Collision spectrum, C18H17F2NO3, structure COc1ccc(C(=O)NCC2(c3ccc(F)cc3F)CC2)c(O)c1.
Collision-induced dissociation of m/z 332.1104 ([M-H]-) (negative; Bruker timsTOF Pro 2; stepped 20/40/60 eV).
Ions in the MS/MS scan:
#m/z,I
332.1110,100
317.0882,2
312.1049,23
169.0312,3
164.0356,4
162.0728,26
162.0199,3
160.0569,2
148.0407,4
147.0495,5
135.0094,22
133.0469,6
133.0179,5
108.0227,9
105.0229,2
91.0198,11
CCS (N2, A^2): 178.6
